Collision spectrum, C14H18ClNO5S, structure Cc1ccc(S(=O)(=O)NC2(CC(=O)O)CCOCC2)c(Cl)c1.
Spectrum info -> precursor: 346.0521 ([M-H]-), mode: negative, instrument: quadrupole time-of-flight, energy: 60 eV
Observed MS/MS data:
[77.966,1000] [NO2S-] [78.973,38] [HNO2S-] [79.982,40] [H2NO2S-] [102.035,22] [C7H4N-] [103.043,25] [C7H5N-] [104.051,311] [C7H6N-]
[140.027,143] [168.011,104] [C7H6NO2S-] [203.989,278] [C7H7ClNO2S-]
